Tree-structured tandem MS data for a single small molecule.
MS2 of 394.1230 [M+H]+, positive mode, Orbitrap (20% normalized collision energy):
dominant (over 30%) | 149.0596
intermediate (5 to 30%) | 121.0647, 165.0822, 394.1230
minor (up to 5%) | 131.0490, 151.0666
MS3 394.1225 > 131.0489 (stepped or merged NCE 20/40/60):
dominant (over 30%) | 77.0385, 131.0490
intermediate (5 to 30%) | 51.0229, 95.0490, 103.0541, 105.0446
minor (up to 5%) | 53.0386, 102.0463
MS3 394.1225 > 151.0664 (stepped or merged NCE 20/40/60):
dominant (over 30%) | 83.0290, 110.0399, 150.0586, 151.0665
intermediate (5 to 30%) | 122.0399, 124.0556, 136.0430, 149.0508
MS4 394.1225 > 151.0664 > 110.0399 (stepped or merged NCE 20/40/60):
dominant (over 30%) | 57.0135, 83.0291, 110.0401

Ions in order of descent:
C18H21FN3O4S+ -(C9H14FN3O3S)-> C9H7O+
C18H21FN3O4S+ -(C10H13NO4S)-> C8H8FN2+ -(C2H3N)-> C6H5FN+
1. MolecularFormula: C18H20FN3O4S
2. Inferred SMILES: CCOc1ccccc1C(=O)NCCN1c2cc(F)ccc2N(C)S1(=O)=O
